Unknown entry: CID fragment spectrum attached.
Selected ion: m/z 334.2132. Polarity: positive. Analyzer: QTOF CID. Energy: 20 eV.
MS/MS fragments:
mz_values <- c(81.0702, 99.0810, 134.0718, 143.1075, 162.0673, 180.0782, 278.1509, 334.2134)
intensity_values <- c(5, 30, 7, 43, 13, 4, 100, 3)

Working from [M+H]+: M = 334.2132 - 1.0073 = 333.2059 Da.
17 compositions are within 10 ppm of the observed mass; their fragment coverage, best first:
C18H27N3O3 +2.0 ppm, 100%
C16H32NO4P -2.9 ppm, 100%
C17H32ClNO3 -3.4 ppm, 100%
Equal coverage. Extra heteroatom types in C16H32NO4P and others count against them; C18H27N3O3 stands (+2.0 ppm, RDBE 7).
So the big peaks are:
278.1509 C14H20N3O3+, loss of butene (C4H8)
180.0782 C8H10N3O2+, loss of C10H18O
162.0673 C8H8N3O+, loss of C10H20O2
143.1075 C8H15O2+, loss of C10H13N3O
134.0718 C7H8N3+, loss of C11H20O3
99.0810 C6H11O+, loss of C12H17N3O2
81.0702 C6H9+, loss of C12H19N3O3
Candidate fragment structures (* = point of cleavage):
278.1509 *n1cc(C#N)cc1NC(=O)C(C)OCC1CCCCO1
180.0782 *OC(C)C(=O)Nc1cc(C#N)cn1*
162.0673 *C(C)C(=O)Nc1cc(C#N)cn1*
143.1075 *C(C)OCC1CCCCO1
Assigned: N-(1-tert-butyl-4-cyano-1H-pyrrol-2-yl)-2-[(oxan-2-yl)methoxy]propanamide / C18H27N3O3 / CC(OCC1CCCCO1)C(=O)Nc1cc(C#N)cn1C(C)(C)C
